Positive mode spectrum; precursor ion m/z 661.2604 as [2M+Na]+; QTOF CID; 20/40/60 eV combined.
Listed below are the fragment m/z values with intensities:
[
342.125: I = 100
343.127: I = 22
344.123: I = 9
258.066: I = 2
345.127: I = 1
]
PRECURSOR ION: C32H42N6NaO4S2+
FRAGMENTS: 342.125 C16H21N3NaO2S+
FORMULA: C16H21N3O2S
RDBE: 8
GROUPS: amide; piperidine; thiophene
SMILES: CCC(C)C(=O)N1CCCC(c2nc(-c3ccsc3)no2)C1
